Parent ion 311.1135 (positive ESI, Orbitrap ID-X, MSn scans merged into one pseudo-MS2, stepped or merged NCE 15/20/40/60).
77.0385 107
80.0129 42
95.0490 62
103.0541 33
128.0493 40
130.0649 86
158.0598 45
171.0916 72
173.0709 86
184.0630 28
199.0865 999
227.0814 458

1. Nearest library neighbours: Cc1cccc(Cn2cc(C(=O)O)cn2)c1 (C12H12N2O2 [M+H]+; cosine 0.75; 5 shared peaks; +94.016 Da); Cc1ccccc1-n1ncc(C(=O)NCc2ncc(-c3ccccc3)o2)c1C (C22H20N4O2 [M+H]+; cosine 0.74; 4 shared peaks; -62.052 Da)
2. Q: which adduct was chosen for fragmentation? [M+H]+
3. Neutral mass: 310.1066
4. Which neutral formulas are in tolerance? C16H14N4O3 (-1.2 ppm), C10H19ClF4N2O2 (-2.9 ppm), C9H20ClN6O2P (-3.8 ppm), C10H20Cl2N6O (-4.3 ppm), C13H15FN4O4 (-4.9 ppm); 25 CHNOPSFCl formulas within 5 ppm
5. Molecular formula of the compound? C16H14N4O3
6. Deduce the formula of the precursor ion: C16H15N4O3+
7. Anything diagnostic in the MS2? 77.0385 = phenyl
8. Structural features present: amide, benzene ring
9. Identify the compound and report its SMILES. CC(C(=O)Nc1ccon1)n1nc(-c2ccccc2)ccc1=O
